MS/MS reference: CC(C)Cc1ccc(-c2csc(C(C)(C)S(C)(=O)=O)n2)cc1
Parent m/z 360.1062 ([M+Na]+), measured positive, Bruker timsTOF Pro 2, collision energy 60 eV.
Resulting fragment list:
91.0548:14 [C7H7+];104.0608:5;115.0534:4 [C9H7+];135.0265:25;147.0261:31;148.0342:45;151.0765:4;200.0537:10;202.0692:62;214.0691:29;215.0764:100 [C13H13NS+];258.1307:9 [C16H20NS+]
